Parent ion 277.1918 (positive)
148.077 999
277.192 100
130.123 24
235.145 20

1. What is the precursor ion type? [M+H]+
2. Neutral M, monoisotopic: 276.1838
3. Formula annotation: C16H24N2O2
4. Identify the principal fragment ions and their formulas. 148.077 C9H10NO+
5. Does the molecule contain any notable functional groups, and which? amide
6. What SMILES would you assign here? C1CCCc2[nH]c(C(=O)NC3CC(OC(C)C)C3)cc21
7. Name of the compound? N-[(1s,3s)-3-(propan-2-yloxy)cyclobutyl]-4,5,6,7-tetrahydro-1H-indole-2-carboxamide
8. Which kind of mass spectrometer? Bruker timsTOF Pro 2
9. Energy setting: 20 eV
10. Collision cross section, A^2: 171.6
